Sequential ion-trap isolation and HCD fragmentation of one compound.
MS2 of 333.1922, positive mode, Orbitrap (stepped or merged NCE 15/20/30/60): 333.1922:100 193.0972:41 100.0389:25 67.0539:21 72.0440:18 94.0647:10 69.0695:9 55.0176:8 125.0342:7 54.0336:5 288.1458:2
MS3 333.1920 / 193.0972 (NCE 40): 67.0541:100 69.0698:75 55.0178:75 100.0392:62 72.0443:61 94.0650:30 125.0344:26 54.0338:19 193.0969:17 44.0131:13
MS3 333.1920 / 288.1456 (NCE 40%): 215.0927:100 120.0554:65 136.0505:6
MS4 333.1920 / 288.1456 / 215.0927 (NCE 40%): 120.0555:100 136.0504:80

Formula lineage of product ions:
C17H25N4O3+, minus C7H12N2O gives C10H13N2O2+
C17H25N4O3+, minus CH5N2 gives C16H20N2O3+
ADDUCT: [M+H]+
FORMULA: C17H24N4O3
SMILES: O=C1CC2(CCN(C(=O)CCc3nnc(C4CCCC4)o3)C2)CN1
